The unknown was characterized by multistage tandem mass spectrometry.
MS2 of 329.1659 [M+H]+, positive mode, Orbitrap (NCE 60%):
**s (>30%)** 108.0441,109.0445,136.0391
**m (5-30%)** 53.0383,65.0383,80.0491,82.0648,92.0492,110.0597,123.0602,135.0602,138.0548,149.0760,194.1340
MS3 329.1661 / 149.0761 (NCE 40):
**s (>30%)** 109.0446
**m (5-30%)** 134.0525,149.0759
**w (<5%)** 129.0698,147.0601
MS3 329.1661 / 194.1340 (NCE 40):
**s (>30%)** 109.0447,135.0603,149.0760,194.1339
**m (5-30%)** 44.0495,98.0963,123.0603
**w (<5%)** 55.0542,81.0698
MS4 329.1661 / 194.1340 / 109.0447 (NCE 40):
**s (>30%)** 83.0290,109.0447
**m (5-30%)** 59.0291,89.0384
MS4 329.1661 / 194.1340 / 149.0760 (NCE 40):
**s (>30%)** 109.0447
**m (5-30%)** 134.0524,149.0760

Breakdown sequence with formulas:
C19H22FN2O2+, minus C9H12N2O2 gives C10H10F+
C19H22FN2O2+, minus C7H5NO2 gives C12H17FN+, minus C5H11N gives C7H6F+
C19H22FN2O2+, minus C7H5NO2 gives C12H17FN+, minus C2H7N gives C10H10F+
Which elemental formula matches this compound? C19H21FN2O2. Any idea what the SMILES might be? Cc1cc(=O)[nH]cc1C(=O)N1CCCC(c2ccc(F)cc2)CC1.
